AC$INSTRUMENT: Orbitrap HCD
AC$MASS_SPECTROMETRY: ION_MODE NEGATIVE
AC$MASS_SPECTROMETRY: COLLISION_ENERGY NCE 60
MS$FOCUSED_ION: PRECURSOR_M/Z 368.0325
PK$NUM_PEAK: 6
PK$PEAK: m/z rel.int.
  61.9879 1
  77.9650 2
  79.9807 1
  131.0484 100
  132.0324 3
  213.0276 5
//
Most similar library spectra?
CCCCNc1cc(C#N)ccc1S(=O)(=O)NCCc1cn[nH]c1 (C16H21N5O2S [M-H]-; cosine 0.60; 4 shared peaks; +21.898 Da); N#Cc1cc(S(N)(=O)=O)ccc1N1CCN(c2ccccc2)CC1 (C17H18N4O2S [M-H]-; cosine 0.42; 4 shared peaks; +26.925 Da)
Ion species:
[M-H]-
Monoisotopic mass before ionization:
369.0395
What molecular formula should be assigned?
C15H10F3N3O3S
Ion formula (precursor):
C15H9F3N3O3S-
Peak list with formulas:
213.0276 C9H4F3N2O-
Unsaturation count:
11
Report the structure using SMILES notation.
NS(=O)(=O)c1ccc(-c2noc(-c3ccc(C(F)(F)F)cc3)n2)cc1
